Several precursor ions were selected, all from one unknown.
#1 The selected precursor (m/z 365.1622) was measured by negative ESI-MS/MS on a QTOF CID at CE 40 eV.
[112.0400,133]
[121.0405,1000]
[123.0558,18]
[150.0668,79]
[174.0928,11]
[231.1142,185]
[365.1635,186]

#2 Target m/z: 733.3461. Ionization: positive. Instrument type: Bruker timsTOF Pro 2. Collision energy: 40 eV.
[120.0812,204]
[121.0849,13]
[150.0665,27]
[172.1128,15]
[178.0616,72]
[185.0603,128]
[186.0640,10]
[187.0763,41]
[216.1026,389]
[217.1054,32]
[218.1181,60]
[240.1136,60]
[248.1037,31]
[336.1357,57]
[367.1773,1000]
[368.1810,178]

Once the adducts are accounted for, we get 366.1695 from 365.1622 as [M-H]-, 366.1694 from 733.3461 as [2M+H]+.
Formula	C20H22N4O3
Fragments	from the [M-H]- precursor, 231.1142 C13H15N2O2-, 150.0668 C7H8N3O-, 121.0405 C6H5N2O-, 112.0400 C5H6NO2-
Smiles	CN1C(=O)CCC(C(=O)N2CCc3nc[nH]c(=O)c3C2)C1c1ccccc1
